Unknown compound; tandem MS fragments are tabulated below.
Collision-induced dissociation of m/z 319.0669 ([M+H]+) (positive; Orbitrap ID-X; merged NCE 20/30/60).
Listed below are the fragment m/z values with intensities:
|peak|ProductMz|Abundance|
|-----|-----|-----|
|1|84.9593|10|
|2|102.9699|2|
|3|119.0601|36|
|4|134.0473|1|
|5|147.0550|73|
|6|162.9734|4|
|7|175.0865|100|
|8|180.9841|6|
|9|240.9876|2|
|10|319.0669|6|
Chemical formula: C16H15ClN2OS
Anyone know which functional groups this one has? thioether, benzene ring, imidazole, aryl chloride
Give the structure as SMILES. c1(=O)[nH]c2ccccc2n1CCCSc1ccc(Cl)cc1
